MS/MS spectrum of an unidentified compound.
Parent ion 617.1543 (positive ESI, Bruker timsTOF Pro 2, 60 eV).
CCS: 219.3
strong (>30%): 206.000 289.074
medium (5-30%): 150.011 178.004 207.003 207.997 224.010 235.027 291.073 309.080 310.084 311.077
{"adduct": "[2M+H]+", "formula": "C15H14ClFN2O2", "groups": "amide, benzene ring, piperidine, aryl chloride", "smiles": "O=C(c1coc(-c2ccccc2Cl)n1)N1CCCC(F)C1"}
